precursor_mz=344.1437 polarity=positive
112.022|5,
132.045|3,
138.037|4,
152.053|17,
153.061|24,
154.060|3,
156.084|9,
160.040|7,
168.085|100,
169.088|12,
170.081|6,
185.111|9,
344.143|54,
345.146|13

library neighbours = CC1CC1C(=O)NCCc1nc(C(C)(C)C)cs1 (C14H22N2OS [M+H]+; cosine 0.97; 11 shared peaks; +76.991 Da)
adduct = [M+H]+
neutral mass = 343.1354
candidate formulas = C12H27Cl2N5S (0.0 ppm), C15H19F6NO (-1.9 ppm), C18H21N3O2S (+2.8 ppm), C10H17N9O5 (+3.4 ppm), C11H24ClFN5O2P (+7.0 ppm); 61 CHNOPSFCl formulas within 10 ppm
formula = C18H21N3O2S
fragments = 185.111 C9H17N2S+, 168.085 C9H14NS+, 160.040 C9H6NO2+, 156.084 C8H14NS+, 153.061 C8H11NS+, 152.053 C8H10NS+, 138.037 C7H8NS+, 112.022 C5H6NS+
rdbe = 10
smiles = c1ccc2onc(CC(=O)NCCc3nc(C(C)(C)C)cs3)c2c1
instrument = Bruker timsTOF Pro 2
collision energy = 20/40/60 eV combined
ccs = 184.1
